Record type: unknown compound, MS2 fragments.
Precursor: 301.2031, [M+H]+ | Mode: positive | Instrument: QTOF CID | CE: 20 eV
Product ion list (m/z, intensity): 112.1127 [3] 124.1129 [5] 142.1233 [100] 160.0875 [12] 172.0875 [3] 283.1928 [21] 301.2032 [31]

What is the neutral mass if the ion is [M+H]+? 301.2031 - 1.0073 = 300.1958 Da.
10 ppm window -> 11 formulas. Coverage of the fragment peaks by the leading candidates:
C14H25FN4O2 -1.1 ppm, 90%
C17H24N4O +2.7 ppm, 100%
C15H29N2O2P -2.8 ppm, 90%
C16H29ClN2O -3.4 ppm, 75%
C14H28N4OS -8.5 ppm, 75%
C17H24N4O (+2.7 ppm, RDBE 8) gives the best fit to the product ions.
Can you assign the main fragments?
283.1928 C17H23N4+, loss of water (H2O)
160.0875 C9H10N3+, loss of C8H15NO
142.1233 C8H16NO+, loss of C9H9N3
124.1129 C8H14N+, loss of C9H11N3O
Annotation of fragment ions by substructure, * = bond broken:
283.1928 *C(C)(C)C1CCCN1Cc1nnc(-c2ccccc2)n1C
160.0875 *c1nnc(-c2ccccc2)n1C
142.1233 *CN1CCCC1C(C)(C)O
124.1129 *CN1CCCC1C(*)(C)C
Formula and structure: C17H24N4O; Cn1c(CN2CCCC2C(C)(C)O)nnc1-c1ccccc1
